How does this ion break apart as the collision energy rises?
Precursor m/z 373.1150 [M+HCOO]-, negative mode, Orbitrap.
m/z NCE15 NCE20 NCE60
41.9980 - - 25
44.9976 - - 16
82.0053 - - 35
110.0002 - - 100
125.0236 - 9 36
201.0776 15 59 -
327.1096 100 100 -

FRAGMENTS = 327.1096 C16H15N4O4-; 201.0776 C10H9N4O-; 41.9980 CNO-
FORMULA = C16H16N4O4
SMILES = COc1coc(C(=O)NCCCc2nnc3ccccn23)cc1=O
